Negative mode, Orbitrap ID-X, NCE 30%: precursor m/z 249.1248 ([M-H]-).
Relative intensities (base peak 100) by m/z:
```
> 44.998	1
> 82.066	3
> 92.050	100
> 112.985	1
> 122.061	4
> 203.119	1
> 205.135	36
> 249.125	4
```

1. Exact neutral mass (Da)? 250.1317
2. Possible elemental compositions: C13H18N2O3 (+1.3 ppm), C11H20F2N2S (+2.2 ppm), C10H19FN2O4 (-3.2 ppm); 4 CHNOPSFCl formulas within 5 ppm
3. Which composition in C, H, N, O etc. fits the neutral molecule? C13H18N2O3
4. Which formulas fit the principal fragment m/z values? 205.135 C12H17N2O-; 122.061 C7H8NO-; 92.050 C6H6N-
5. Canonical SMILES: Cc1cncc(C(=O)NC(CC(C)C)C(=O)O)c1
